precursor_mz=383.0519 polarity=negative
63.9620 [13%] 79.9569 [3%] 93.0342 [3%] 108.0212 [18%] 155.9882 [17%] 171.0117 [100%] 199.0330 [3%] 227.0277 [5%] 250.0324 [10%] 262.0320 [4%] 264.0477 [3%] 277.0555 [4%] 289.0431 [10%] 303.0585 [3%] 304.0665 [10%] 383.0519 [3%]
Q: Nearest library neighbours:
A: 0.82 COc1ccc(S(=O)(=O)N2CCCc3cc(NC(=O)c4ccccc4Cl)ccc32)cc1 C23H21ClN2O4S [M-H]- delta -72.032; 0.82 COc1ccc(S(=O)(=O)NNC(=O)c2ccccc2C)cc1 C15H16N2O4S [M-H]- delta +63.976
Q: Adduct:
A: [M-H]-
Q: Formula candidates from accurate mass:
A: C19H16N2O3S2 (-2.8 ppm), C10H17Cl2F3N4O4 (+3.3 ppm), C15H13FN2O9 (-3.5 ppm), C12H21F4O3PS2 (-3.7 ppm); 106 CHNOPSFCl formulas within 5 ppm
Q: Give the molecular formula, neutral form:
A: C19H16N2O3S2
Q: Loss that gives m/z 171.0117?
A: C12H8N2S
Q: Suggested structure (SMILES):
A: COc1ccc(S(=O)(=O)Nc2cc(-c3csc(C#N)c3)ccc2C)cc1
Q: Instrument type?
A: Orbitrap ID-X
Q: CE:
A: NCE 45%
